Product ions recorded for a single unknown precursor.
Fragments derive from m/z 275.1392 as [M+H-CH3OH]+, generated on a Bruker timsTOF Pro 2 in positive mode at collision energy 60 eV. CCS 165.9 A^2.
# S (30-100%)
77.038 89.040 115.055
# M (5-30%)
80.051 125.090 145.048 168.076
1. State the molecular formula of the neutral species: C16H22N2O4
2. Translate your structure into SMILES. CCC(NC(=O)C(=O)N1CCOCC1)c1ccc(OC)cc1
